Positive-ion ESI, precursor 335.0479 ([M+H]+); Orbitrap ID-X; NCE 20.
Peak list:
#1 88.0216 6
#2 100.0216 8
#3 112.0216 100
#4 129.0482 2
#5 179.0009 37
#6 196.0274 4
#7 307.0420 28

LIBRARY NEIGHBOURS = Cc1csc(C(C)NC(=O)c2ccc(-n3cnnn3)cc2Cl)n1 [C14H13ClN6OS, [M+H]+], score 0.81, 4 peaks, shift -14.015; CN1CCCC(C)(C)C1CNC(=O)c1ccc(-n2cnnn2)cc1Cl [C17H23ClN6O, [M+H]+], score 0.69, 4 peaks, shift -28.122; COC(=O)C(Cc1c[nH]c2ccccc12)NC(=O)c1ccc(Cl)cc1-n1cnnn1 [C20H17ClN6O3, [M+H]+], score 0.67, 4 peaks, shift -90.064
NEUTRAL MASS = 334.0404
FORMULA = C13H11ClN6OS
SMILES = Cc1ncc(CNC(=O)c2ccc(-n3cnnn3)cc2Cl)s1
